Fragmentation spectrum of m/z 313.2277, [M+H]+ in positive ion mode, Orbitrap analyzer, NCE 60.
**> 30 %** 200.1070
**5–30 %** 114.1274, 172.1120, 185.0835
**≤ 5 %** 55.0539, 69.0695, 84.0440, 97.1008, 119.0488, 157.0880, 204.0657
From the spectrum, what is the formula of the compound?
C20H28N2O
Identify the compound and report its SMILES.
CCc1ccc2[nH]c(C)c(CN3CCCCC3CC)c(=O)c2c1
